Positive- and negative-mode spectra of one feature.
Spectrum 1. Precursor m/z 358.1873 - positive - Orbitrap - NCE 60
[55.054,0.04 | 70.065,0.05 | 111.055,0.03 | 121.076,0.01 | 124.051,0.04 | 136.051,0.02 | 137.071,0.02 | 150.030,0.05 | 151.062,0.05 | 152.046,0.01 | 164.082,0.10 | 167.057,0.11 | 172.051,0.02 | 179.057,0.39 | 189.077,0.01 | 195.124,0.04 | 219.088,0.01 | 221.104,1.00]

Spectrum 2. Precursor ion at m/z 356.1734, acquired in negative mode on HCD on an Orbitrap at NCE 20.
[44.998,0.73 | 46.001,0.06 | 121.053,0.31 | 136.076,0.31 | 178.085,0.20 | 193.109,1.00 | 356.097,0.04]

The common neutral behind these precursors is 357.1800 from 358.1873 as [M+H]+; 357.1807 from 356.1734 as [M-H]-.
Neutral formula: C18H23N5O3
Peak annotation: from the [M+H]+ precursor, 221.104 C10H13N4O2+, 179.057 C7H7N4O2+, 167.057 C6H7N4O2+, 164.082 C8H10N3O+, 151.062 C6H7N4O+
What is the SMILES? COc1ccc(NC(=O)Nc2cnc(OC)nc2N2CCCC2)c(C)c1
